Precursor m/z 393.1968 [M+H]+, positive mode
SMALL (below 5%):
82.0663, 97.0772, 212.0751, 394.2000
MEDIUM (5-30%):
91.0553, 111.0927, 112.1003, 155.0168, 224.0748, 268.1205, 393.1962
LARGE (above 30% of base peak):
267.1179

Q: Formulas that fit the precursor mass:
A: C14H31F3N4OS2 (+1.0 ppm), C24H25FN2O2 (-1.2 ppm), C19H28N4O3S (+3.3 ppm), C15H32Cl2F2N4O (-6.6 ppm); 85 CHNOPSFCl formulas within 10 ppm
Q: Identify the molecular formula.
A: C19H28N4O3S
Q: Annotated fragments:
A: 267.1179 C13H19N2O2S+, 224.0748 C11H14NO2S+, 112.1003 C6H12N2+, 111.0927 C6H11N2+, 91.0553 C7H7+
Q: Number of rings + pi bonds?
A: 8
Q: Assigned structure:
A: Cc1ccc(S(=O)(=O)N2CCCN(Cc3noc(C(C)(C)C)n3)CC2)cc1
Q: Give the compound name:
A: 1-[(5-tert-butyl-1,2,4-oxadiazol-3-yl)methyl]-4-(4-methylbenzenesulfonyl)-1,4-diazepane
Q: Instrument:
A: Bruker timsTOF Pro 2
Q: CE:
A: stepped 20/40/60 eV
Q: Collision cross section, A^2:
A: 197.5
